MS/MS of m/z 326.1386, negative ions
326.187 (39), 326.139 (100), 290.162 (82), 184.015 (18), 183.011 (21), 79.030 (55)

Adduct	[M+Cl]-
Neutral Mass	291.1695
Candidate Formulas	C14H29NOS2 (+0.5 ppm), C14H21N5O2 (-1.1 ppm), C9H22ClN9 (+1.8 ppm), C9H21F4N5O (+3.4 ppm), C13H25NO6 (+3.5 ppm)
Formula	C14H21N5O2
Fragments	290.162 C14H20N5O2-; 79.030 C4H3N2-
Neutral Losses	ClH (hydrogen chloride) to 290.162
Groups	amide, tertiary amine, piperidine
Smiles	CN(C)C(=O)CN1CCC(NC(=O)c2ccnnc2)CC1
Instrument	Orbitrap ID-X
Collision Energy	NCE 15/20/60 merged
